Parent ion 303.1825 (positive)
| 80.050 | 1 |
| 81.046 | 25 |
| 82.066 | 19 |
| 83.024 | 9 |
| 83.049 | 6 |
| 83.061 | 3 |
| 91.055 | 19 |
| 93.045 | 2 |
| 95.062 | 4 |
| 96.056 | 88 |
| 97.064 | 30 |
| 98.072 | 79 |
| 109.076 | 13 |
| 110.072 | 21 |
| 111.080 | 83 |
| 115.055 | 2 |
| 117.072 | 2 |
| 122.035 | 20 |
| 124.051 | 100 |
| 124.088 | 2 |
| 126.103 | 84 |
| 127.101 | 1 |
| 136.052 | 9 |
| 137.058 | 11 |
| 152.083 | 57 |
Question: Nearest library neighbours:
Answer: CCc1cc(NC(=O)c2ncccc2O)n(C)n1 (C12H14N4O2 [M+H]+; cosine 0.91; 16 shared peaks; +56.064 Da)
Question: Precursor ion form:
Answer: [M+H]+
Question: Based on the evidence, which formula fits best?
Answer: C16H22N4O2
Question: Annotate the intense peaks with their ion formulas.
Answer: 152.083 C7H10N3O+; 126.103 C6H12N3+; 124.051 C5H6N3O+; 122.035 C5H4N3O+; 110.072 C5H8N3+; 98.072 C4H8N3+; 96.056 C4H6N3+; 81.046 C4H5N2+
Question: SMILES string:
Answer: CCc1cc(NC(=O)NC(CO)Cc2ccccc2)n(C)n1
Question: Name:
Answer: 3-(3-ethyl-1-methyl-1H-pyrazol-5-yl)-1-[(2S)-1-hydroxy-3-phenylpropan-2-yl]urea
Question: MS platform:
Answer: Bruker timsTOF Pro 2
Question: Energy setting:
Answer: 60 eV
Question: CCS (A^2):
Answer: 176.2
